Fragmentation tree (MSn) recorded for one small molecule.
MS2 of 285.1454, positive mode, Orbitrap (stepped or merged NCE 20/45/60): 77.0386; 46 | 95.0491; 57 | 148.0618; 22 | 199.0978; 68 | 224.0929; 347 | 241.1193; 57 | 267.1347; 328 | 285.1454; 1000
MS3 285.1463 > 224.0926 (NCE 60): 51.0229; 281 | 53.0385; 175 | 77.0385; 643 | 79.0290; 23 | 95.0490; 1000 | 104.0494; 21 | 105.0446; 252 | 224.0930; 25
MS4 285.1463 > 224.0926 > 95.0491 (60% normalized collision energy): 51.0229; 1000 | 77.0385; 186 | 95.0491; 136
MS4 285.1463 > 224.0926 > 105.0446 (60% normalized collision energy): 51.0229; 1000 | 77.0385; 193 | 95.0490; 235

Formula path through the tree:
C14H17N6O+ -(C2H7NO)-> C12H10N5+
Which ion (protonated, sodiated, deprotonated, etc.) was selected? [M+H]+. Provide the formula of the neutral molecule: C14H16N6O. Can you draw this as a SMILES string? N(CCO)c1nc(Nc2ccccc2)c2cnn(C)c2n1. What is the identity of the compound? 2-((1-methyl-4-(phenylamino)-1H-pyrazolo(3,4-d)pyrimidin-6-yl)amino)ethanol.
